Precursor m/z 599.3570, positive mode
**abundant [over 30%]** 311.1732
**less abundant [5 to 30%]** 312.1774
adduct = [2M+Na]+
neutral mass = 288.1838
formula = C17H24N2O2
fragments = 311.1732 C17H24N2NaO2+
instrument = Bruker timsTOF Pro 2
collision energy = 20 eV
ccs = 256.8
